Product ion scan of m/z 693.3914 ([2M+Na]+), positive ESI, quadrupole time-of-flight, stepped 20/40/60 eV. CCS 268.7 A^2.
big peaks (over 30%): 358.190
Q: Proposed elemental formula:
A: C18H26FN3O2
Q: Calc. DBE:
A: 7
